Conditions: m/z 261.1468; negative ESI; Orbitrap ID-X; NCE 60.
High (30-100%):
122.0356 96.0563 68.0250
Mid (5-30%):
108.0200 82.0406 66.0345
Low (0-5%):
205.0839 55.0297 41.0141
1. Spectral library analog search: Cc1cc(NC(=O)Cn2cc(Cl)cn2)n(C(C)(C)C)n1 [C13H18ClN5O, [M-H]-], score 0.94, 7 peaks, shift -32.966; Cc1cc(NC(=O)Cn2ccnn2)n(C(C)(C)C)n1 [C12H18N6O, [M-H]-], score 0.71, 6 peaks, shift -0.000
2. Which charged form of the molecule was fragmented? [M-H]-
3. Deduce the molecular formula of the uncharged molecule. C12H18N6O
4. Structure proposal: Cc1cc(NC(=O)Cn2cncn2)n(C(C)(C)C)n1
5. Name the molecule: N-(1-tert-butyl-3-methyl-1H-pyrazol-5-yl)-2-(1H-1,2,4-triazol-1-yl)acetamide
